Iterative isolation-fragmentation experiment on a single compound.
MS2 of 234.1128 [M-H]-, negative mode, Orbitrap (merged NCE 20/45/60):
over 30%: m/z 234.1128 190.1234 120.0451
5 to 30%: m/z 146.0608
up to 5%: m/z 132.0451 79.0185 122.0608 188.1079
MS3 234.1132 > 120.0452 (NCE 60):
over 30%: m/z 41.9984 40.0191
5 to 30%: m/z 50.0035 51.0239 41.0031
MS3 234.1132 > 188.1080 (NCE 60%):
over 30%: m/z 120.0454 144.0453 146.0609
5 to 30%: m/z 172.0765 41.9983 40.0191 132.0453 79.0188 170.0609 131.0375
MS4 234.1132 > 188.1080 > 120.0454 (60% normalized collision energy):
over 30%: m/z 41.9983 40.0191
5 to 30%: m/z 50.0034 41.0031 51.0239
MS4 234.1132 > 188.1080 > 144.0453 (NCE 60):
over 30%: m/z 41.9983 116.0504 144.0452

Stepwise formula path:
C13H16NO3- -(C6H10O2)-> C7H6NO-
C13H16NO3- -(CH2O2)-> C12H14NO- -(C5H8)-> C7H6NO-
C13H16NO3- -(CH2O2)-> C12H14NO- -(C3H8)-> C9H6NO-
- So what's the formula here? C13H17NO3
- Enter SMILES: CC(C)C1CCc2[nH]c(=O)c(C(=O)O)cc2C1
